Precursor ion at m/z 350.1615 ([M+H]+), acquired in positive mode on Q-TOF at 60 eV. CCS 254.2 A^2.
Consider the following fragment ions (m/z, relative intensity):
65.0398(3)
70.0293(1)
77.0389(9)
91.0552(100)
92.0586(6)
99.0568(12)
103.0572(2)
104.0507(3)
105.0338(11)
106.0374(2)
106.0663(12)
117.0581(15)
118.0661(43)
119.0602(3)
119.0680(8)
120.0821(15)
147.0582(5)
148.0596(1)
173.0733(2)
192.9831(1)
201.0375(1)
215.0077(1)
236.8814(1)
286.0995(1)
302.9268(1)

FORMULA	C19H19N5O2
SMILES	O=C1NCCN1Cc1ccccc1NCc1nnc(-c2ccccc2)o1
NAME	1-[(2-{[(5-phenyl-1,3,4-oxadiazol-2-yl)methyl]amino}phenyl)methyl]imidazolidin-2-one
